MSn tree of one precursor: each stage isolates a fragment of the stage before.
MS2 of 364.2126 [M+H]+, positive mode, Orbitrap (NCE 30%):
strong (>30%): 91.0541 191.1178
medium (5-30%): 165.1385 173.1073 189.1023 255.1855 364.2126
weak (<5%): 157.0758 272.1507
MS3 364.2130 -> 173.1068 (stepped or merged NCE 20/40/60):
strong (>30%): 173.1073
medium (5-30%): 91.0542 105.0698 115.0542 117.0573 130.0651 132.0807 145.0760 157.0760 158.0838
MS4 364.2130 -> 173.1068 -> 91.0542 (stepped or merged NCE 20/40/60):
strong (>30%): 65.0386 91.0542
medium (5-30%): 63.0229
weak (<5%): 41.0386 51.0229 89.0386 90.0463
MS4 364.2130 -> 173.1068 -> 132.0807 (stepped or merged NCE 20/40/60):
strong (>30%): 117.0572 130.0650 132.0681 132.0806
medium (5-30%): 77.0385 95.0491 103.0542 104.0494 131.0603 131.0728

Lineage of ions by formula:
C21H26N5O+ -(C10H13N3O)-> C11H13N2+ -(C4H6N2)-> C7H7+
C21H26N5O+ -(C10H13N3O)-> C11H13N2+ -(C2H3N)-> C9H10N+
{"formula": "C21H25N5O", "smiles": "Cn1cc(C(=O)Nc2cnn(Cc3ccccc3)c2)c(C2CCCCC2)n1"}
